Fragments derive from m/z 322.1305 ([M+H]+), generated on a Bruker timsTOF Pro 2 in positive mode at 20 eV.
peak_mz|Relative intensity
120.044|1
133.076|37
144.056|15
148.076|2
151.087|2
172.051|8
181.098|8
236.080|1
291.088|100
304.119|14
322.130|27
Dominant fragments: 304.119 C17H14N5O+; 291.088 C16H11N4O2+; 172.051 C9H6N3O+; 144.056 C8H6N3+; 133.076 C8H9N2+
Which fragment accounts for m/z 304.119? C17H14N5O+
List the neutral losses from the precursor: H2O (water) to 304.119; CH5N (methylamine) to 291.088
Determine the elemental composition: C17H15N5O2
What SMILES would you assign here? CNC(=O)c1cccc(NC(=O)c2cc(-n3cccn3)ccn2)c1
